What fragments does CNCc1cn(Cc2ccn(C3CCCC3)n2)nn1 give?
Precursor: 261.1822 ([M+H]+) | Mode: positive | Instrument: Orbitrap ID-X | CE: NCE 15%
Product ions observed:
81.0444 (5, C4H5N2+), 134.0708 (9), 149.1069 (100, C9H13N2+), 202.1335 (7), 233.1760 (5), 261.1820 (23, C13H21N6+)
